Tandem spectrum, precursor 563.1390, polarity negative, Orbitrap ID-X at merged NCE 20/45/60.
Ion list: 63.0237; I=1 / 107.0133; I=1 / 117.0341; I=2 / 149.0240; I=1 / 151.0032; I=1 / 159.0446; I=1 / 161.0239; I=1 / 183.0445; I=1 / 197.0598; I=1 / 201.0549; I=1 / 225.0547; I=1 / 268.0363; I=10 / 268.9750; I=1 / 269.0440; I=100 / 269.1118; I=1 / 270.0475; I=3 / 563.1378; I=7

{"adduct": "[M-H]-", "formula": "C26H28O14", "class": "Flavonoid glycosides", "smiles": "O=c1cc(-c2ccc(O)cc2)oc2cc(OC3OC(CO)C(O)C(O)C3OC3OCC(O)(CO)C3O)cc(O)c12", "name": "apiin"}
